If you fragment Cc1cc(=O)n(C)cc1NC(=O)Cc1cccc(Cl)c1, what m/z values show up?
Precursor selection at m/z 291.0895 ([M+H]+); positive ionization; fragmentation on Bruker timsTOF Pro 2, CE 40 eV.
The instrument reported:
165.0664 999 C8H9N2O2+
139.0871 915 C7H11N2O+
138.0793 418 C7H10N2O+
291.0900 238 C15H16ClN2O2+
124.0632 178 C6H8N2O+
140.0712 127
125.0158 95 C7H6Cl+
94.0654 75 C6H8N+
121.0764 70 C7H9N2+
95.0608 55 C5H7N2+
123.0557 51 C6H7N2O+
96.0683 42 C5H8N2+
112.0758 32
273.0796 31 C15H14ClN2O+
111.0687 27
Collision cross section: 168.4
